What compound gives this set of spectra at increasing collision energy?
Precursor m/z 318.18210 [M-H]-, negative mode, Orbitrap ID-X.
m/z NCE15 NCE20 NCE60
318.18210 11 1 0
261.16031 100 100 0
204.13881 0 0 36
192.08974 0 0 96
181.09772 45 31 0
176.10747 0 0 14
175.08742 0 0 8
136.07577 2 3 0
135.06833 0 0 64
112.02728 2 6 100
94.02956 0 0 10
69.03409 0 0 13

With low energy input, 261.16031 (C15H21N2O2-) is the prominent product ion; with high energy input, 112.02728 (C4H4N2O2-) is.
- What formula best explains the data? C17H25N3O3
- Which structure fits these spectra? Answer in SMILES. CCc1cc(C(=O)N(CC(=O)NC)CC2CCC2)cn(C)c1=O
